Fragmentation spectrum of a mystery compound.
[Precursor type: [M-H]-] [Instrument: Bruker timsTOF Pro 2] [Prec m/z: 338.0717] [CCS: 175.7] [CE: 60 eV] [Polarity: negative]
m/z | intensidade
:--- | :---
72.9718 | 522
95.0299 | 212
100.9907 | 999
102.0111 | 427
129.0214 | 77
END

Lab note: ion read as [M-H]-, so M = 338.0717 + 1.0073 = 339.0790 Da.
Of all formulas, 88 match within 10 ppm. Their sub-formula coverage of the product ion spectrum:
C15H15ClFN3O3 +1.1 ppm, 100%
C14H15FN3O4P +1.6 ppm, 100%
C11H16F2N3O5P -1.7 ppm, 100%
C13H17ClF3N3S +1.8 ppm, 100%
C12H16ClF2N3O4 -2.3 ppm, 100%
On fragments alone C15H15ClFN3O3 and C14H15FN3O4P are a draw. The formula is C15H15ClFN3O3 (+1.1 ppm, RDBE 9).
Fragment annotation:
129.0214 C5H6ClN2-, loss of C10H8FNO3
100.9907 C3H2ClN2-, loss of C12H12FNO3
95.0299 C6H4F-, loss of C9H10ClN3O3
Fragment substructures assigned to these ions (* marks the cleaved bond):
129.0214 *c1c(Cl)cnn1CC
100.9907 *c1c(Cl)cnn1*
95.0299 *c1ccc(F)cc1
Assigned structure CCn1ncc(Cl)c1C(=O)NC(CC(=O)O)c1ccc(F)cc1; molecular formula C15H15ClFN3O3.
